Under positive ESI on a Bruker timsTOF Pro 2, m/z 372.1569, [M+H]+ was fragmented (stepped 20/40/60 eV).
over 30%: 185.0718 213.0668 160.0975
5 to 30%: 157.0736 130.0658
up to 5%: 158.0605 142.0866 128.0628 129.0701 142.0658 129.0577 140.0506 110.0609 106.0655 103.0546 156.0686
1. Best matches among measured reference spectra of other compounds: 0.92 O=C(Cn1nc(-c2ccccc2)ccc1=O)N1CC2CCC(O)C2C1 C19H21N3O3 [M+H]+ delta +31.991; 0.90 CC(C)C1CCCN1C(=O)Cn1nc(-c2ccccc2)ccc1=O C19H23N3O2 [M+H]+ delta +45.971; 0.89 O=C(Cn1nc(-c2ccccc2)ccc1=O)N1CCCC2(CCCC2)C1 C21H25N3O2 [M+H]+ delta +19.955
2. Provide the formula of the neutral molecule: C19H21N3O5
3. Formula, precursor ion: C19H22N3O5+
4. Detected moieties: ester, amide, alcohol, methoxy, benzene ring, piperidine
5. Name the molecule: methyl 5-hydroxy-1-[2-(6-oxo-3-phenyl-1,6-dihydropyridazin-1-yl)acetyl]piperidine-3-carboxylate
6. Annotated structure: COC(=O)C1CC(O)CN(C(=O)Cn2nc(-c3ccccc3)ccc2=O)C1
